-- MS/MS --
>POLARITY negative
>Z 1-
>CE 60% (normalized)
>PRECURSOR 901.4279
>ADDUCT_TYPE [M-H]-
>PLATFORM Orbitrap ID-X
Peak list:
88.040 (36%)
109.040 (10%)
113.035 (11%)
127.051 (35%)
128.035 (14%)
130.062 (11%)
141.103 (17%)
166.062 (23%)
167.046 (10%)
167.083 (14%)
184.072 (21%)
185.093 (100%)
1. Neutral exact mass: 902.4345
2. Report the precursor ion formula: C37H61N10O16-
3. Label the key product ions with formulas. 185.093 C8H13N2O3-, 167.083 C8H11N2O2-, 141.103 C7H13N2O-, 128.035 C5H6NO3-, 88.040 C3H6NO2-
4. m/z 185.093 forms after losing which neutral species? C29H48N8O13
5. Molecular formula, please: C37H62N10O16
6. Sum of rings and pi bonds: 12
7. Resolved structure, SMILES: CC(NC(=O)C1CCCN1C(=O)C(C)NC(=O)C(NC(=O)C(CCC(N)=O)NC(=O)C(CO)NC(=O)C(NC(=O)C(CCC(=O)O)NC(=O)C(N)C(C)O)C(C)O)C(C)C)C(=O)O
8. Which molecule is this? Rhodopsin Epitope Tag
